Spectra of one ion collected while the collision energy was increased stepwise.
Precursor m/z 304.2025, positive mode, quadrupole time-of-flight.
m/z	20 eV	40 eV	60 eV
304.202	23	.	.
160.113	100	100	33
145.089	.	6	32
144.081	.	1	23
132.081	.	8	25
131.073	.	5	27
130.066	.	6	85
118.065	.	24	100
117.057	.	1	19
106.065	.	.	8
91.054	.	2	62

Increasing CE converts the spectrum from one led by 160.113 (C11H14N+) to one led by 118.065 (C8H8N+).
Precursor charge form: [M+H]+
Product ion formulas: 160.113 C11H14N+; 145.089 C10H11N+; 144.081 C10H10N+; 132.081 C9H10N+; 131.073 C9H9N+; 130.066 C9H8N+; 118.065 C8H8N+; 117.057 C8H7N+
Which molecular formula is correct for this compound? C17H25N3O2
Structure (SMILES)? CCNC(=O)CNC(=O)CCN1c2ccccc2CCC1C
